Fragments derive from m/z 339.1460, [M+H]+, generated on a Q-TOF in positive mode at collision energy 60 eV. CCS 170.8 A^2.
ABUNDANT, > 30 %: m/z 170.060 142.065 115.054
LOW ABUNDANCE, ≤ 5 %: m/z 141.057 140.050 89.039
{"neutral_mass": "338.1379", "fragments": "170.060 C11H8NO+, 142.065 C10H8N+, 141.057 C10H7N+, 140.050 C10H6N+", "formula": "C18H18N4O3", "groups": "amide; benzene ring; pyridine; morpholine", "smiles": "c1(C)nnc(C2CN(C(=O)c3cccc4ccc(C)nc34)CCO2)o1"}
